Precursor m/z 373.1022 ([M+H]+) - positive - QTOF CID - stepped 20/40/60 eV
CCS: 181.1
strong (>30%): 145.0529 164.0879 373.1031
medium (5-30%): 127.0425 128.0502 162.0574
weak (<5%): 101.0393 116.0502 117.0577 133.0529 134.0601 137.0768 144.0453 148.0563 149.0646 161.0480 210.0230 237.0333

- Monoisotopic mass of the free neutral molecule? 372.0944
- What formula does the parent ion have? C19H18FN2O3S+
- Single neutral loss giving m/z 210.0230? C10H10FN
- MolecularFormula: C19H17FN2O3S
- Suggested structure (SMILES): Cc1cc(F)cc2c1CN(S(=O)(=O)c1ccc3[nH]c(=O)ccc3c1)CC2
